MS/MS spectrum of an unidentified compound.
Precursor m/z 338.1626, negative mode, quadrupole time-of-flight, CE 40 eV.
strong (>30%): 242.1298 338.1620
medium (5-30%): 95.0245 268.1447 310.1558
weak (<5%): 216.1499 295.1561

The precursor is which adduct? [M-H]-. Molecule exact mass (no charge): 339.1695. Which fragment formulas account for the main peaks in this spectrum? 242.1298 C14H16N3O-; 95.0245 C4H3N2O-. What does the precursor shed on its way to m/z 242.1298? C4H4N2O. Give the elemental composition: C18H21N5O2. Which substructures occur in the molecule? amide; pyrazole. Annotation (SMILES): O=C(Nc1cc(C23CC4CC(CC(C4)C2)C3)[nH]n1)c1ccc(=O)[nH]n1. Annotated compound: N-[5-(adamantan-1-yl)-1H-pyrazol-3-yl]-6-oxo-1,6-dihydropyridazine-3-carboxamide.
